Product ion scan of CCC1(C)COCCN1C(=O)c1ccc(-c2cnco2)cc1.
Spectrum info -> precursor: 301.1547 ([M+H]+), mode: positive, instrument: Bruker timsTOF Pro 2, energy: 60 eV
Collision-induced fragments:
dominant [over 30%]: 89.0392 [C7H5+]
intermediate [5 to 30%]: 116.0505 [C8H6N+], 117.0342 [C8H5O+], 144.0451 [C9H6NO+], 172.0403 [C10H6NO2+]
